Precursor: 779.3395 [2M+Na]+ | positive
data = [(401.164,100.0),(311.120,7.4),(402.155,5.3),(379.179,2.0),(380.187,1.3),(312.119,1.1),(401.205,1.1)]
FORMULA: C23H23FN2O2
FRAGMENTS: 401.164 C23H23FN2NaO2+
RDBE: 13
INSTRUMENT: Bruker timsTOF Pro 2
COLLISION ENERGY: 60 eV
CCS: 277.0
